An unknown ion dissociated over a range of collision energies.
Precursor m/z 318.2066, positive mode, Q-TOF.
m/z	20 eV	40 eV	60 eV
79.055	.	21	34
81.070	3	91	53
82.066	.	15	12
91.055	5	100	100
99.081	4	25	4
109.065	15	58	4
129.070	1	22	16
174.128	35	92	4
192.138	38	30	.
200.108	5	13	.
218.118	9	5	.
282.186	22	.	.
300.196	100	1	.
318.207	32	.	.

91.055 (C7H7+) becomes the base peak at high energy, while 300.196 (C19H26NO2+) holds that role at low energy.
ADDUCT: [M+H]+
FORMULA: C19H27NO3
SMILES: O=C(N1CCCC(CO)(c2ccccc2)C1)C1(O)CCCCC1
